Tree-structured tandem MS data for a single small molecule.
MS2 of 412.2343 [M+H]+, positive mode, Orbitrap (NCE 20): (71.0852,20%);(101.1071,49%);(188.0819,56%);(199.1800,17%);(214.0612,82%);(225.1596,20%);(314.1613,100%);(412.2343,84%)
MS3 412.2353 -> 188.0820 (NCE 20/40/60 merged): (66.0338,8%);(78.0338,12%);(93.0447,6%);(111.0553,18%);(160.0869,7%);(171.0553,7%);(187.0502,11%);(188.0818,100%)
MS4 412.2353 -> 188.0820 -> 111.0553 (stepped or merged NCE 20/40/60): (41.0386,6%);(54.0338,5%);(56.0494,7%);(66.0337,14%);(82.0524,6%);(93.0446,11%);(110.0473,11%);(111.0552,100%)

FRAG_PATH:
C22H30N5O3+ -(C12H20N2O2)-> C10H10N3O+ -(C5H3N)-> C5H7N2O+
Formula	C22H29N5O3
Smiles	CCC(CC)C(=O)N1CCC(NC(=O)Nc2ccc(Oc3cccnc3)nc2)CC1
